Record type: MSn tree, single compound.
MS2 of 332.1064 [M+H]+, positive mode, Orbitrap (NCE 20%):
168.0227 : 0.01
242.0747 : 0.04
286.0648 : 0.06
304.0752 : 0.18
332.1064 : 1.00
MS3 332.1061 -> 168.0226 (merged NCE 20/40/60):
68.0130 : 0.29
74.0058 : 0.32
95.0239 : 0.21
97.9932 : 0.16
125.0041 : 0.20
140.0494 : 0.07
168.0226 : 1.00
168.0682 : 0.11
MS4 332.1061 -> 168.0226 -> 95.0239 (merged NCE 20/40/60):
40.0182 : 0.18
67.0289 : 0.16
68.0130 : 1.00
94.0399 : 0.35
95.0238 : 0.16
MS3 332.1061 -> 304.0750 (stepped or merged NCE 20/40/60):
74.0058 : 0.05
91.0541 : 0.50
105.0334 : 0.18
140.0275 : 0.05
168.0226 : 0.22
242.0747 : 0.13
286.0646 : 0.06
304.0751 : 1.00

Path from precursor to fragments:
C16H18N3O3S+ -(C10H12O2)-> C6H6N3OS+
C16H18N3O3S+ -(C2H4)-> C14H14N3O3S+
- Which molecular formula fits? C16H17N3O3S
- Deduced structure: CCOC(=O)c1cnc(SC)nc1NCC(=O)c1ccccc1
